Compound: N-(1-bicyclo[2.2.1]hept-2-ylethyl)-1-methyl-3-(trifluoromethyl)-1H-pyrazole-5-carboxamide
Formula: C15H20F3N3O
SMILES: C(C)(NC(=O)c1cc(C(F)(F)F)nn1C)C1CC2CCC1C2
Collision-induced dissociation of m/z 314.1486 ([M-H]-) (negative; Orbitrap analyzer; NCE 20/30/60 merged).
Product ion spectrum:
mz,intensity
54.0343,3
64.0061,10
65.0139,3
68.9951,39
79.0295,38
149.0325,100
193.0222,5
314.1478,51
